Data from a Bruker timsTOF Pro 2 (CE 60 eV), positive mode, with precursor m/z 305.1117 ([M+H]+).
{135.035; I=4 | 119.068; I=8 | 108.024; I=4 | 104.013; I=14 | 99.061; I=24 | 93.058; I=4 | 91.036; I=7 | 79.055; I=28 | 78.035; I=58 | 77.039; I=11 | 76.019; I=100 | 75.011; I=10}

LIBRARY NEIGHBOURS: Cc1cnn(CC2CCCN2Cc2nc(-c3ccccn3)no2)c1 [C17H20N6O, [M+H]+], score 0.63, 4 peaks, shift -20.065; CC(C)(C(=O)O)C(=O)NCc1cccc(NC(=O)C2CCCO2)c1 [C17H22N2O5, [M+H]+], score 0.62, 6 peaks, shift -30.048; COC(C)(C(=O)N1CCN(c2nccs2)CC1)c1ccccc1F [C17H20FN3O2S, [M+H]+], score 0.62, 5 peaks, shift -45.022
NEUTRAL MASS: 304.1035
FORMULA: C13H15F3N2O3
SMILES: CCC(C)C(NC(=O)c1ccnc(C(=O)O)c1)C(F)(F)F
